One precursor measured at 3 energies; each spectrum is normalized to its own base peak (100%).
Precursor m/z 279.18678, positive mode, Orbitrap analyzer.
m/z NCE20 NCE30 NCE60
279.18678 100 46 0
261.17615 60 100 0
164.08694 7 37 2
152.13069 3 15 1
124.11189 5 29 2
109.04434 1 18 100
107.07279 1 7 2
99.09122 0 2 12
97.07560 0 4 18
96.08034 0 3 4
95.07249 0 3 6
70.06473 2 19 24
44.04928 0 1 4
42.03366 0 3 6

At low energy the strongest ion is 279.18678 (C16H24FN2O+), but at high energy 109.04434 (C7H6F+) outgrows it.
ADDUCT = [M+H]+
FORMULA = C16H23FN2O
SMILES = OC(CN1CCN(Cc2ccccc2F)CC1)C1CC1
